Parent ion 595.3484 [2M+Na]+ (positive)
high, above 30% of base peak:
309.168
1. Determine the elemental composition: C16H22N4O
2. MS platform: Bruker timsTOF Pro 2
3. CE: 20/40/60 eV combined
4. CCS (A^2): 244.8
